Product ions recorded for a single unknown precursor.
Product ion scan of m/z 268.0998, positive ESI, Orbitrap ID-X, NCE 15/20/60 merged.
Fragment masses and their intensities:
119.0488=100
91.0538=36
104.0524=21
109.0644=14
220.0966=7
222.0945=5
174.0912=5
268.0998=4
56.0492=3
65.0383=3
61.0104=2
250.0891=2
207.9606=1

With [M+H]+ as the ion type, we get M = 268.0998 - 1.0073 = 267.0925.
Mass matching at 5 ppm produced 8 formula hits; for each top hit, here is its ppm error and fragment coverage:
C13H17NO3S -1.5 ppm, 99%
C7H18N5O2PS +2.4 ppm, 42%
C11H11F2N5O -2.4 ppm, 81%
Evidence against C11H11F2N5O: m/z 104.0524 is matched only by C4H10NS+ from C13H17NO3S.
Fragment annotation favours C13H17NO3S, with a -1.5 ppm error and RDBE of 6.
Top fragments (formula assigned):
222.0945 C12H16NOS+, loss of formic acid (or H2O + CO) (CH2O2)
220.0966 C12H14NO3+, loss of methanethiol (CH4S)
119.0488 C8H7O+, loss of C5H11NO2S
104.0524 C4H10NS+, loss of C9H8O3
91.0538 C7H7+, loss of C6H11NO3S
Substructures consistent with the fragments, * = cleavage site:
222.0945 *C(CCSC)NC(=O)c1ccc(C)cc1
220.0966 *CCC(NC(=O)c1ccc(C)cc1)C(=O)O
119.0488 *C(=O)c1ccc(C)cc1
104.0524 *NC(*)CCSC
Answer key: methyl-N-(4-methylbenzoyl)homocysteine (C13H17NO3S); SMILES c1(C)ccc(C(=O)NC(CCSC)C(=O)O)cc1
